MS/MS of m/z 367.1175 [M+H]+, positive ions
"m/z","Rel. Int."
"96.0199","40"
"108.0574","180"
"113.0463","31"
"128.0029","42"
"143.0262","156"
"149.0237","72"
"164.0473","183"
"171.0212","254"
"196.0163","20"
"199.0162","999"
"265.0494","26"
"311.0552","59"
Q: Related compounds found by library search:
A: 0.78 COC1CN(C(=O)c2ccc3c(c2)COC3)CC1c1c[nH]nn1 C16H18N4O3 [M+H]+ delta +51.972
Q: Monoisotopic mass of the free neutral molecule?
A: 366.1095
Q: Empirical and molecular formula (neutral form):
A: C16H19ClN4O4
Q: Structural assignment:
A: O=C(NC(C(=O)O)c1ccc(OC)c(Cl)c1)c1ncn(C(C)(C)C)n1
Q: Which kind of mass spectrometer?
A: Bruker timsTOF Pro 2
Q: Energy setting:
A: 20/40/60 eV combined
Q: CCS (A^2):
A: 196.1
